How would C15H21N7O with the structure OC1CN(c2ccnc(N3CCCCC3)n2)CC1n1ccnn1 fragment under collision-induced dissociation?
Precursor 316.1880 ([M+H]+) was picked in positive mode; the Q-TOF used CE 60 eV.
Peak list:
MZ = 231.161 229.145 175.098 201.114 162.103 146.072 173.083 121.077 163.100 191.130 144.056 161.083
Abund = 100 38 16 15 13 10 8 8 8 7 6 6
Collision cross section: 177.0
